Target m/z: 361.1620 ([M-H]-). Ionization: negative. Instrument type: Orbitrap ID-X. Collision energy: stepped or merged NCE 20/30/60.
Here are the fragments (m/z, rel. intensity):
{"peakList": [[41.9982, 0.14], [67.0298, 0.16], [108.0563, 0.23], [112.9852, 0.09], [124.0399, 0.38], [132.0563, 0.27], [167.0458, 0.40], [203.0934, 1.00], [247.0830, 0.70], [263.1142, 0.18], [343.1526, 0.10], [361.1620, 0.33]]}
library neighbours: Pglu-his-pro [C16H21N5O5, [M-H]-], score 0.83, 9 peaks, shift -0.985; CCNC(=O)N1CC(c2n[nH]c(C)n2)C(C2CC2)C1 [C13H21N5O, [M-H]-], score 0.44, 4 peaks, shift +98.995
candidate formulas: C17H23FN6S (+1.1 ppm), C16H22N6O4 (-2.7 ppm), C18H31ClO3S (+2.9 ppm), C24H23FO2 (+2.9 ppm); 32 CHNOPSFCl formulas within 5 ppm
formula: C16H22N6O4
diagnostic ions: 41.9982 = cyanate
class: Organic acids and derivatives > Carboxylic acids and derivatives > Amino acids, peptides, and analogues
name: protirelin
smiles: NC(=O)C1CCCN1C(=O)C(Cc1cnc[nH]1)NC(=O)C1CCC(=O)N1
main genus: Homo
